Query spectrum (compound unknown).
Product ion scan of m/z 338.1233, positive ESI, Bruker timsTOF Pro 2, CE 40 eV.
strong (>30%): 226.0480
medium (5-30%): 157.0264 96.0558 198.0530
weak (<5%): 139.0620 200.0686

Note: [M+H]+ assumed; M = 338.1233 - 1.0073 = 337.1160 Da.
A 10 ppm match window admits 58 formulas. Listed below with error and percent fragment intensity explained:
C11H20ClN5O5 +2.2 ppm, 100%
C10H20N5O6P +2.7 ppm, 100%
C15H14F3N5O +2.9 ppm, 100%
C17H15N5O3 -4.3 ppm, 100%
NOTE: C15H14F3N5O and C17H15N5O3 tie on coverage -> reporting C15H14F3N5O (+2.9 ppm, RDBE 10)
Going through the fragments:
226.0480 C11H7F3NO+, loss of C4H8N4
198.0530 C10H7F3N+, loss of C5H8N4O
139.0620 C5H7N4O+, loss of C10H8F3N
96.0558 C4H6N3+, loss of C11H9F3N2O
Assign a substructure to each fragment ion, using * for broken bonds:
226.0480 *C(=O)c1cc2cc(C(F)(F)F)ccc2n1C
198.0530 *c1cc2cc(C(F)(F)F)ccc2n1C
139.0620 *C(=O)NCCc1nnc[nH]1
96.0558 *CCc1nnc[nH]1
Assigned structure Cn1c(C(=O)NCCc2nnc[nH]2)cc2cc(C(F)(F)F)ccc21; molecular formula C15H14F3N5O.
